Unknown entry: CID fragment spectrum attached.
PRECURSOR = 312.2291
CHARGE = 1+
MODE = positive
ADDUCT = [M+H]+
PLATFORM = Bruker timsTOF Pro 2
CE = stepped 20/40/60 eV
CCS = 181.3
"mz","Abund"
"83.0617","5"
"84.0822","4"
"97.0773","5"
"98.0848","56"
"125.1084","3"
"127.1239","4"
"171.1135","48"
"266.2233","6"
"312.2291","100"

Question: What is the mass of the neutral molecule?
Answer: 311.2209
Question: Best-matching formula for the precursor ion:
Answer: C16H30N3O3+
Question: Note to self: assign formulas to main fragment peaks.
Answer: 266.2233 C15H28N3O+; 171.1135 C8H15N2O2+; 127.1239 C7H15N2+; 125.1084 C7H13N2+; 98.0848 C5H10N2+; 97.0773 C5H9N2+; 84.0822 C5H10N+; 83.0617 C4H7N2+
Question: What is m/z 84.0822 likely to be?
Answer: C5H10N+
Question: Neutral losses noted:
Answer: CH2O2 (formic acid (or H2O + CO)) to 266.2233
Question: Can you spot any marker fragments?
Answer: 84.0822 = tetrahydropyridinium (piperidine type)
Question: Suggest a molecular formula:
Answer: C16H29N3O3
Question: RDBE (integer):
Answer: 4
Question: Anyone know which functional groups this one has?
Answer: carboxylic acid, amide, tertiary amine, piperidine, piperazine
Question: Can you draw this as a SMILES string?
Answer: CC1CC(C)CN(C(=O)CN2CCN(C(C)C(=O)O)CC2)C1
